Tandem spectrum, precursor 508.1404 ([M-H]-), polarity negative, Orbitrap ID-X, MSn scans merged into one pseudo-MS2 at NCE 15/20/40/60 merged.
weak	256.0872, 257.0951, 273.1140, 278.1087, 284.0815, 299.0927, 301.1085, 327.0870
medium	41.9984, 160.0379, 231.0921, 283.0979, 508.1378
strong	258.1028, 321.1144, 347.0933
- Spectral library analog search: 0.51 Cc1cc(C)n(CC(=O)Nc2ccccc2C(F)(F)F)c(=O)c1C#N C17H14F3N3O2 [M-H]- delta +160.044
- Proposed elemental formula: C26H19F4N5O2
- What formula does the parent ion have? C26H18F4N5O2-
- Structurally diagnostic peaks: 41.9984 = cyanate
- Putative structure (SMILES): Cc1cnc(-c2ccc(-c3ccc(NC(=O)Nc4cccc(C(F)(F)F)c4)cc3F)c3c2C(=O)NC3)[nH]1
